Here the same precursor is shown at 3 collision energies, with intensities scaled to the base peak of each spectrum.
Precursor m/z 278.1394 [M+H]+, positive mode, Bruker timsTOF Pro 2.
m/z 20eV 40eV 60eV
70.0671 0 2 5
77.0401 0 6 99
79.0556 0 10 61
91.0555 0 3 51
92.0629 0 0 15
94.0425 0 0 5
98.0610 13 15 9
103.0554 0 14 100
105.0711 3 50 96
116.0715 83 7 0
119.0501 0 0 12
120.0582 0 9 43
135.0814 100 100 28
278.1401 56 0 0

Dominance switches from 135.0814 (C9H11O+) to 103.0554 (C8H7+) across the collision energy range.
{"fragments": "135.0814 C9H11O+, 120.0582 C8H8O+, 119.0501 C8H7O+, 116.0715 C5H10NO2+, 105.0711 C8H9+, 103.0554 C8H7+, 98.0610 C5H8NO+, 92.0629 C7H8+", "formula": "C15H19NO4", "smiles": "COc1cccc(C(C)C(=O)N2CCC(C(=O)O)C2)c1"}
